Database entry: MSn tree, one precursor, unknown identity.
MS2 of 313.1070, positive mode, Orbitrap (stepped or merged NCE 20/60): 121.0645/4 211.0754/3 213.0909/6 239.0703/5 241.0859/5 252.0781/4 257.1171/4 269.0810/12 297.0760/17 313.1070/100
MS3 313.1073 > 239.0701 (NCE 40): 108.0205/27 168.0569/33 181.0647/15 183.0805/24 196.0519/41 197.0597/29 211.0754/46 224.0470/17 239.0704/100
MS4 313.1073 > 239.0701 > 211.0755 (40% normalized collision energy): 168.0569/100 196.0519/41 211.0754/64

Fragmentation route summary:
C18H17O5+ -(C3H6O2)-> C15H11O3+ -(CO)-> C14H11O2+
- How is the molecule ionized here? [M+H]+
- Elemental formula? C18H16O5
- NP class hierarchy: Shikimates and Phenylpropanoids / Isoflavonoids
- Which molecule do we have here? 4',6,7-Trimethoxyisoflavone
- Putative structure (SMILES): COc1ccc(-c2coc3cc(OC)c(OC)cc3c2=O)cc1
- Reported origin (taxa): Myroxylon peruiferum
